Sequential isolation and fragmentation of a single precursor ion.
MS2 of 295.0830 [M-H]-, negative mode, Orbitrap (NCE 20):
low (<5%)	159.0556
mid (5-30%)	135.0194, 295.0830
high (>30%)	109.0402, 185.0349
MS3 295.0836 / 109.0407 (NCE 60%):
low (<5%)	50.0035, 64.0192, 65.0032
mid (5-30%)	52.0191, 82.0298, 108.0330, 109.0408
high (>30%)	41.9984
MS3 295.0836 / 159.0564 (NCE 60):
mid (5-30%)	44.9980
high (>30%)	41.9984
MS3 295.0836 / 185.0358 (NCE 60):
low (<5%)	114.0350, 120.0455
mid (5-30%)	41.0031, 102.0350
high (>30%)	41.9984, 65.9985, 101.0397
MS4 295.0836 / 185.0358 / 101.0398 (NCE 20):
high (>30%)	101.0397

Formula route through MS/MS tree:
C15H11N4O3-, minus C10H6N2O2 gives C5H5N2O-
C15H11N4O3-, minus C6H4N2O2 gives C9H7N2O-
C15H11N4O3-, minus C5H6N2O gives C10H5N2O2-
- Neutral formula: C15H12N4O3
- Can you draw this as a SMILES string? [nH]1nc(CC(=O)Nc2ccc[nH]c2=O)c2ccccc2c1=O
